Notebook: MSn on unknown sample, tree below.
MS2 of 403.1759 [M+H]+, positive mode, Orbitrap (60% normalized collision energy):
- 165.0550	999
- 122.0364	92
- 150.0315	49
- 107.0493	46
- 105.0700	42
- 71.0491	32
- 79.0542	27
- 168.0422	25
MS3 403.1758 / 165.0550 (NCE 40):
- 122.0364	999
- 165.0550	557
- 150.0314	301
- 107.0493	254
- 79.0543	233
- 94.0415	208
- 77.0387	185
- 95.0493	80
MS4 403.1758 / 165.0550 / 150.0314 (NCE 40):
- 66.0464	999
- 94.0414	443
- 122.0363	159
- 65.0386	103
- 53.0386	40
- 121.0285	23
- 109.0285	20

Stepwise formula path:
C22H27O7+, minus C13H18O4 gives C9H9O3+, minus CH3 gives C8H6O3+
FORMULA: C22H26O7
SMILES: CCCC1=CC2=C(CO1)C(=O)C(C)(O)C(OC(=O)c1c(C)cc(OC)cc1O)C2
